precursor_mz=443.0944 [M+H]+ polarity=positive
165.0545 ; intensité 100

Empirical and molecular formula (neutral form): C21H19ClN4O3S
Functional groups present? amide, methoxy, benzene ring, pyrazole, thiazole, aryl chloride
Which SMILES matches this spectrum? COc1cccc(C(=O)N(CCn2cccn2)c2nc3c(Cl)cccc3s2)c1OC
Instrument: Orbitrap ID-X
Energy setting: NCE 20%
